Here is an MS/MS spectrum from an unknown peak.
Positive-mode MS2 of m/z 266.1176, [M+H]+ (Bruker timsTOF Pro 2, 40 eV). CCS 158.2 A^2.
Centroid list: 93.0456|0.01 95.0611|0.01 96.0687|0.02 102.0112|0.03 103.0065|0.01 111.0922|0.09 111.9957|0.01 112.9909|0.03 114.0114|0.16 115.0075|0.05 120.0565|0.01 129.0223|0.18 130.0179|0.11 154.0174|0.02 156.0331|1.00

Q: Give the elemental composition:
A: C12H16ClN5
Q: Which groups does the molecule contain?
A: aniline nitrogen, imidazole, pyrimidine, aryl chloride
Q: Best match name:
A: 5-chloro-N-{2-[2-(propan-2-yl)-1H-imidazol-1-yl]ethyl}pyrimidin-2-amine
Q: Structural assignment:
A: CC(C)c1nccn1CCNc1ncc(Cl)cn1
